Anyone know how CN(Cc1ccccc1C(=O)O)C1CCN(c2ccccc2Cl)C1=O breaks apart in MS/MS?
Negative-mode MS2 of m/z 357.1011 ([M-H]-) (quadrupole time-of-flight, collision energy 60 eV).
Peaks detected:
91.054 100 C7H7-
116.050 45 C8H6N-
126.011 89 C6H5ClN-
130.064 6
144.044 15 C9H6NO-
170.059 28
